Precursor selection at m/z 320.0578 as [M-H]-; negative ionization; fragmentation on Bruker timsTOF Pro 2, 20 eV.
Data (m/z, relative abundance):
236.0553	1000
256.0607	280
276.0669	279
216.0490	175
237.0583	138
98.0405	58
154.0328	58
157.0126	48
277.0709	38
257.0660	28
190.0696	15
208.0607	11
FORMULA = C13H14F3NO3S
SMILES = Cc1scc(C(=O)N2CCC(C(=O)O)(C(F)(F)F)C2)c1C
NAME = 1-(4,5-dimethylthiophene-3-carbonyl)-3-(trifluoromethyl)pyrrolidine-3-carboxylic acid
